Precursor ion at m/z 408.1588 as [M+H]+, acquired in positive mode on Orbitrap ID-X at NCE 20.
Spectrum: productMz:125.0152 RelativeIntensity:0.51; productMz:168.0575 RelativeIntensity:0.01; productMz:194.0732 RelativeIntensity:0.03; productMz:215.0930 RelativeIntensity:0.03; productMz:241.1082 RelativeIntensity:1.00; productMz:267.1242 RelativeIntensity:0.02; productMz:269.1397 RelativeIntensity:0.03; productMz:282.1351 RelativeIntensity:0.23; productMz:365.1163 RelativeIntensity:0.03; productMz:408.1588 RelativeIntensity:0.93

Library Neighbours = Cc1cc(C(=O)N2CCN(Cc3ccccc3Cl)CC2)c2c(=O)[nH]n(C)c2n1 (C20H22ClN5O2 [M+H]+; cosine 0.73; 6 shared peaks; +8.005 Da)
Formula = C22H22ClN5O
Fragments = 282.1351 C15H16N5O+, 241.1082 C13H13N4O+, 125.0152 C7H6Cl+
Smiles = Cc1cc(C)c2c(n1)oc1c(N3CCN(Cc4ccc(Cl)cc4)CC3)ncnc12
